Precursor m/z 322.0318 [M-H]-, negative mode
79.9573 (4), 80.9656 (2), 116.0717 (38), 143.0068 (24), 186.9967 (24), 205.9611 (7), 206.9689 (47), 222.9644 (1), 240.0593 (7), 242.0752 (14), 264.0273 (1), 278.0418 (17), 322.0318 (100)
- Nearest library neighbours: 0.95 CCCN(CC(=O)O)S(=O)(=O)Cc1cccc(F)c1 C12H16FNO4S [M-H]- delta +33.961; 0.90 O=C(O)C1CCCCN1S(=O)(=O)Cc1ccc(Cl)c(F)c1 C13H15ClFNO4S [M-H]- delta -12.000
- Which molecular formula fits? C12H15ClFNO4S
- Formula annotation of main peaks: 278.0418 C11H14ClFNO2S-, 206.9689 C7H5ClFO2S-, 205.9611 C7H4ClFO2S-, 143.0068 C7H5ClF-, 116.0717 C5H10NO2-
- Deduced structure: CCCN(CC(=O)O)S(=O)(=O)Cc1ccc(F)c(Cl)c1
- MS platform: Bruker timsTOF Pro 2
- CE: 20 eV
- CCS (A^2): 167.1
